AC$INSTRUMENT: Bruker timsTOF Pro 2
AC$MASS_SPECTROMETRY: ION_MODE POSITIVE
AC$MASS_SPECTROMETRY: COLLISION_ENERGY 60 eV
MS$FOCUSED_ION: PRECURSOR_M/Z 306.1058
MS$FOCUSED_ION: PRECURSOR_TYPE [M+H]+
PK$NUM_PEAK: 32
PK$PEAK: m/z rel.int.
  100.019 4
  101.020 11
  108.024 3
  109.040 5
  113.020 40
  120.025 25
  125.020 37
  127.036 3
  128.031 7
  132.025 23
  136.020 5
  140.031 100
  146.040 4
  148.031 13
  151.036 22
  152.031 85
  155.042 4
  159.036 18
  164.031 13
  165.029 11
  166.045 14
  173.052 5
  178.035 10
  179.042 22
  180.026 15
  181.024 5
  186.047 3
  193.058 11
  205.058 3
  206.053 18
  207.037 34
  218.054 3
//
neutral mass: 305.0976
precursor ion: C15H14F2N3O2+
fragments: 207.037 C10H5F2N2O+; 179.042 C9H5F2N2+; 113.020 C6H3F2+
formula: C15H13F2N3O2
rdbe: 10
groups: amide; benzene ring; pyrazole; aryl fluoride
smiles: O=C(c1cnn(-c2ccc(F)cc2F)c1)N1CCC12COC2
